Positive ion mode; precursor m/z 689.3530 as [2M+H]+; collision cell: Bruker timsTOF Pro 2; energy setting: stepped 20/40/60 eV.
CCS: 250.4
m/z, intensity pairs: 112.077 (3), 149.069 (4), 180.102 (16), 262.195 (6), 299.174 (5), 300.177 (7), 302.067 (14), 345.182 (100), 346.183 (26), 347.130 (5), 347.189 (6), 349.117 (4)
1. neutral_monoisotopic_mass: 344.1736
2. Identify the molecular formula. C19H24N2O4
3. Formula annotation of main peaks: 345.182 C19H25N2O4+; 299.174 C18H23N2O2+; 180.102 C10H14NO2+
4. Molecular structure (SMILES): O=C(NC(Cc1ccccc1)C(=O)O)C1CCN(C(=O)C2CC2)CC1
5. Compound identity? 2-[(1-cyclopropanecarbonylpiperidin-4-yl)formamido]-3-phenylpropanoic acid
